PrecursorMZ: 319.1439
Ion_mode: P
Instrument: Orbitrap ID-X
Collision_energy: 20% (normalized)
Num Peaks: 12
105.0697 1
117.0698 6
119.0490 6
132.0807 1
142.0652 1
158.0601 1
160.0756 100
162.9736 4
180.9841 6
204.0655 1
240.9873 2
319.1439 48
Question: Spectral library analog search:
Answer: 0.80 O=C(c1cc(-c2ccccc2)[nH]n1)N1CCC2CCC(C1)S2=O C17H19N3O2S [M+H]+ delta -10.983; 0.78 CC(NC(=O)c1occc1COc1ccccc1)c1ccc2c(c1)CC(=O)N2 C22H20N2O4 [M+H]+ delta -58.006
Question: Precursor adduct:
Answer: [M+H]+
Question: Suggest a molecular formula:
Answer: C20H18N2O2
Question: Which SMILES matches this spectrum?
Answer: Cc1ccc(-c2cc(C(=O)N3CCc4ccccc4C3)no2)cc1
